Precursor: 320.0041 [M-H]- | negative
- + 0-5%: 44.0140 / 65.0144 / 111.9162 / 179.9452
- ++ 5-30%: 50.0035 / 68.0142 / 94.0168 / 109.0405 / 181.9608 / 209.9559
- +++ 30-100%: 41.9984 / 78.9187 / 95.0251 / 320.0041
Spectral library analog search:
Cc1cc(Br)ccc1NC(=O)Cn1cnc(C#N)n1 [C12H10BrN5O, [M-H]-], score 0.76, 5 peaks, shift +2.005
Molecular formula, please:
C13H12BrN3O2
What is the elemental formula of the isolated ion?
C13H11BrN3O2-
Interpreted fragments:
95.0251 C4H3N2O-, 78.9187 Br-, 41.9984 CNO-
Structure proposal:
COc1ncc(C(=O)NCc2cccc(Br)c2)cn1
Best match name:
N-[(3-BROMOPHENYL)METHYL]-2-METHOXYPYRIMIDINE-5-CARBOXAMIDE
Which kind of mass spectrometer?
Orbitrap ID-X, MSn scans merged into one pseudo-MS2
Collision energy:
merged NCE 20/30/40/60
